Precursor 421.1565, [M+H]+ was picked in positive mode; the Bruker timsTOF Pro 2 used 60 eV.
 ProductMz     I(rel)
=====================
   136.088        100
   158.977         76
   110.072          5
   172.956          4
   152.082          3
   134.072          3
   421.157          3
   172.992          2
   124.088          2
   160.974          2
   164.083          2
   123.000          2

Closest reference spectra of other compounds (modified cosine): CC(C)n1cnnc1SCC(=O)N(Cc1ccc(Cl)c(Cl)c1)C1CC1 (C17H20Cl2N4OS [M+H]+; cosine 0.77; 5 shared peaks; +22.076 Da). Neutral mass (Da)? 420.1484. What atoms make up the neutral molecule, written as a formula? C21H26Cl2N4O. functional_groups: amide, benzene ring, aryl chloride. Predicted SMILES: Cc1nnc2n1CC(C(=O)NCC1(c3ccc(Cl)cc3Cl)CCCCC1)CC2.
